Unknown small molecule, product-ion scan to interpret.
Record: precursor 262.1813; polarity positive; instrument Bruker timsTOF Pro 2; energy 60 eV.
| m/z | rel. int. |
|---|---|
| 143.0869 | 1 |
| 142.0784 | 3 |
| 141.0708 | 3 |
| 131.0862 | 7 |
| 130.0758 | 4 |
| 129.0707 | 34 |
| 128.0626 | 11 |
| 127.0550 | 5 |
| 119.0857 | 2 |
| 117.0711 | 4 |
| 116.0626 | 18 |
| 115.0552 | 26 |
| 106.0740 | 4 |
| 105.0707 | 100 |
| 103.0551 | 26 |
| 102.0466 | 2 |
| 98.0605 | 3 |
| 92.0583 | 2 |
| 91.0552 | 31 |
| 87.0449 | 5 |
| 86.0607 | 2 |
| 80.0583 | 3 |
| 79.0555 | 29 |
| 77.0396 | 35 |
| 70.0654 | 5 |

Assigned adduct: [M+H]+. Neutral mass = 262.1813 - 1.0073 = 261.1740 Da.
Neutral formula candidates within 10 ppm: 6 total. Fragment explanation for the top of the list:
C13H24FNO3 0.0 ppm, 12%
C9H23N7S +1.8 ppm, 9%
C16H23NO2 +4.4 ppm, 94%
C11H21F2N5 -9.5 ppm, 19%
m/z 87.0449 fits C4H7O2+ from C16H23NO2 but has no sub-formula in C11H21F2N5.
Looks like C16H23NO2 is the answer: fragments fit, +4.4 ppm, RDBE 6.
Assigned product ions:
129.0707 C10H9+, loss of C6H15NO2
115.0552 C9H7+, loss of C7H17NO2
105.0707 C8H9+, loss of C8H15NO2
103.0551 C8H7+, loss of C8H17NO2
91.0552 C7H7+, loss of C9H17NO2; benzyl/tropylium
79.0555 C6H7+, loss of C10H17NO2
77.0396 C6H5+, loss of C10H19NO2; phenyl
We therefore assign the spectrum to Cc1ccc(CC2CCCN2CCCC(=O)O)cc1, a compound of formula C16H23NO2.
